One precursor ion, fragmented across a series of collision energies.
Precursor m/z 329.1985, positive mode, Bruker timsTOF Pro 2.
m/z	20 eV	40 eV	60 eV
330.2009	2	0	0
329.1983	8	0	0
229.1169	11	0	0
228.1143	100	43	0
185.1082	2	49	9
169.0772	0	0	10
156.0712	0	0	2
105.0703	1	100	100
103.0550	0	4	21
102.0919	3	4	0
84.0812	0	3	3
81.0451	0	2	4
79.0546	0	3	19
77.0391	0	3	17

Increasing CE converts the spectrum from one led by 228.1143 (C13H14N3O+) to one led by 105.0703 (C8H9+).
Question: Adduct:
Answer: [M+H]+
Question: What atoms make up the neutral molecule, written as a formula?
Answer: C18H24N4O2
Question: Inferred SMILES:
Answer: O=C(NCc1nccn1CCc1ccccc1)N1CCCC(O)C1
